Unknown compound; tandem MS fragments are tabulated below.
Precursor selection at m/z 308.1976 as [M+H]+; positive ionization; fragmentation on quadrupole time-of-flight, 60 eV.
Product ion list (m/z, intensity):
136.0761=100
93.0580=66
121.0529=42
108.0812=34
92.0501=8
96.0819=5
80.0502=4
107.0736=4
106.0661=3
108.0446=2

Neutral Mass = 307.1896
Precursor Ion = C16H26N3O3+
Fragments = 136.0761 C8H10NO+; 121.0529 C7H7NO+; 93.0580 C6H7N+
Formula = C16H25N3O3
Rdbe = 6
Groups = amide, alcohol, piperidine
Smiles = C(C)c1c(C(=O)N2CCCC(O)(CC(=O)NC)C2)ccn1C
